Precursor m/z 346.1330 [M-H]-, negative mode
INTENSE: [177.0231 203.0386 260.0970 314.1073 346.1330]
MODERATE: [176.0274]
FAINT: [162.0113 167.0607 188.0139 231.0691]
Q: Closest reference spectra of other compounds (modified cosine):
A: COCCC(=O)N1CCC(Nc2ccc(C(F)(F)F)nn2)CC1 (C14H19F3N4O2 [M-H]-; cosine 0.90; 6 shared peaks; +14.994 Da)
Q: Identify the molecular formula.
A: C18H22ClN3O2
Q: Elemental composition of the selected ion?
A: C18H21ClN3O2-
Q: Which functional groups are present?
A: amide, methoxy, benzene ring, pyridine, piperidine, aryl chloride
Q: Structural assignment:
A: COCCC(=O)N1CCC(Nc2ccnc3cc(Cl)ccc23)CC1
Q: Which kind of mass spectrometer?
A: Bruker timsTOF Pro 2
Q: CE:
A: stepped 20/40/60 eV
Q: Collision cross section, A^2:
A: 188.9
